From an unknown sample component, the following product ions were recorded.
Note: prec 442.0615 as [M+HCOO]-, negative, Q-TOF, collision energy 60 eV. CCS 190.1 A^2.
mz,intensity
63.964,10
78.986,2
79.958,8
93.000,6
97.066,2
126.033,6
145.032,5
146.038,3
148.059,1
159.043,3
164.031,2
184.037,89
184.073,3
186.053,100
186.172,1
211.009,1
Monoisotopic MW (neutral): 397.0629
Report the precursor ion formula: C16H19F3NO6S2-
Can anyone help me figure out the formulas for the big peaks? 186.053 C9H7F3N-; 184.037 C9H5F3N-; 79.958 O3S-; 63.964 O2S-
Suggest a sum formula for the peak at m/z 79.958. O3S-
Assign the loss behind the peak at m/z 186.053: C7H12O6S2
Anyone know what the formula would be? C15H18F3NO4S2
DBE: 6
Functional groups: sulfone; aniline nitrogen; sulfonamide; benzene ring; trifluoromethyl
Deduced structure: O=S1(=O)CCCC(CS(=O)(=O)N2CCc3c2cccc3C(F)(F)F)C1
Compound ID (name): 3-({[4-(trifluoromethyl)-2,3-dihydro-1H-indol-1-yl]sulfonyl}methyl)-1lambda6-thiane-1,1-dione
